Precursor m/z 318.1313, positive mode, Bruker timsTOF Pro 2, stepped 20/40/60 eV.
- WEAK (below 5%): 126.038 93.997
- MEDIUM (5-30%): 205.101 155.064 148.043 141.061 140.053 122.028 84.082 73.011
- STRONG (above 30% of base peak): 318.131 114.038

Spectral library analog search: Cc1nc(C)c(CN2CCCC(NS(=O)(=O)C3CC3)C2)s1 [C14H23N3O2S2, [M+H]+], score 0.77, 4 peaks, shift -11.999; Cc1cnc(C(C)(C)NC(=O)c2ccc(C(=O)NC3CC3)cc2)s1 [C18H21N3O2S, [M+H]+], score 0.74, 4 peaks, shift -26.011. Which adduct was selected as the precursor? [M+H]+. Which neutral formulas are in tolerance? C13H23N3O2S2 (+2.7 ppm), C12H19F4NO4 (-3.1 ppm), C10H22ClF2N5S (-3.9 ppm); 45 CHNOPSFCl formulas within 10 ppm. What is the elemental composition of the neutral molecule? C13H23N3O2S2. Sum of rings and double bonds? 4. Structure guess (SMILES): Cc1nc(C)c(C(C)N(C)S(=O)(=O)N2CCCCC2)s1.
